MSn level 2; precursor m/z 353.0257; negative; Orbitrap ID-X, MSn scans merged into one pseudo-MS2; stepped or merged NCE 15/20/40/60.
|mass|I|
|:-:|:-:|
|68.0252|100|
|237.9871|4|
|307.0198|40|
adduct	[M+HCOO]-
neutral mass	308.0273
formula	C12H13BrN4O
smiles	CC(CC(=O)Nc1ccc(Br)cc1)n1cncn1
